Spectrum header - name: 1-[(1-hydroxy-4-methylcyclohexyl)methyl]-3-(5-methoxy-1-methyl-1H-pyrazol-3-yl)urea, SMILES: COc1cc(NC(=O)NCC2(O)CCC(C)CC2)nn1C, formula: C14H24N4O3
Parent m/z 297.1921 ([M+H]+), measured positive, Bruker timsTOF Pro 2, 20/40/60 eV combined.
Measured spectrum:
171.0884 100 C6H11N4O2+
154.0615 97 C6H8N3O2+
279.1824 62 C14H23N4O2+
139.0382 14
109.1015 12 C8H13+
126.1284 10 C8H16N+
128.0824 7 C5H10N3O+
138.0300 5 C5H4N3O2+
111.0191 5
297.1929 4 C14H25N4O3+
113.0588 4 C6H9O2+
81.0702 3 C6H9+
236.1766 2
